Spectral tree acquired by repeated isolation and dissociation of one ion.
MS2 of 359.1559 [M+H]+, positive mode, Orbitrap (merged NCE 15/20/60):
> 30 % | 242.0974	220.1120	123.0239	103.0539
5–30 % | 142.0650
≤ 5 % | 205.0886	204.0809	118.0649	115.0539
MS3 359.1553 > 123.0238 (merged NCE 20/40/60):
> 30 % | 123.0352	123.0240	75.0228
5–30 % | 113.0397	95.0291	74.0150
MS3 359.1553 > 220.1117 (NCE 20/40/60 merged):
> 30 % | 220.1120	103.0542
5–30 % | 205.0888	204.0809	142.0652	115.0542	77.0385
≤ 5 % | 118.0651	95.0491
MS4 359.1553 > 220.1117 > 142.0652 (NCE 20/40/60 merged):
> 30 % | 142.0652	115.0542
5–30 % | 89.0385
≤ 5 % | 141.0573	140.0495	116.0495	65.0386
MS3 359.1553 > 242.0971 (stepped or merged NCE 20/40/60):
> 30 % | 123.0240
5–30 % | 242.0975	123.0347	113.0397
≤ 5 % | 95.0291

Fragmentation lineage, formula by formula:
C23H20FN2O+ -(C16H16N2)-> C7H4FO+
C23H20FN2O+ -(C7H6FNO)-> C16H14N+ -(C6H6)-> C10H8N+
C23H20FN2O+ -(C8H7N)-> C15H13FNO+
{"formula": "C23H19FN2O", "smiles": "c1(C(CNC(=O)c2ccccc2F)c2c[nH]c3ccccc23)ccccc1"}
